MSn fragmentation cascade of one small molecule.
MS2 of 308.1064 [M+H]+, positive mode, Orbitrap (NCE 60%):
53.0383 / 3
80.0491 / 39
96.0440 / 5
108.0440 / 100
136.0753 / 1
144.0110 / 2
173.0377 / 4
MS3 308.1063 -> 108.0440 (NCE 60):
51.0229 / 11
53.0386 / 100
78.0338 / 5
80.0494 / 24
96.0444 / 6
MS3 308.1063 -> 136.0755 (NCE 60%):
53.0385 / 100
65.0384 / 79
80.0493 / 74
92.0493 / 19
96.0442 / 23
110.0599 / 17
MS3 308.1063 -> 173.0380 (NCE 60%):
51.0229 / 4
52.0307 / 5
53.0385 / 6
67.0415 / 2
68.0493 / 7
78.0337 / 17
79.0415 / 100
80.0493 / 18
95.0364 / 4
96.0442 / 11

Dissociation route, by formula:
C14H18N3O3S+ -(C8H12N2O2S)-> C6H6NO+
C14H18N3O3S+ -(C6H8N2O2S)-> C8H10NO+
C14H18N3O3S+ -(C8H9NO)-> C6H9N2O2S+
{"formula": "C14H17N3O3S", "smiles": "CCOc1ncccc1CN(C)S(=O)(=O)c1cccnc1", "name": "N-[(2-ETHOXYPYRIDIN-3-YL)METHYL]-N-METHYLPYRIDINE-3-SULFONAMIDE"}
